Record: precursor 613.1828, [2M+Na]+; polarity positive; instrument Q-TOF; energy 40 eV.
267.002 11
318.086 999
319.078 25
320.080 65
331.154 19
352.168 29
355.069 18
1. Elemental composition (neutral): C11H16F3N3OS
2. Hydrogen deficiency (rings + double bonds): 4
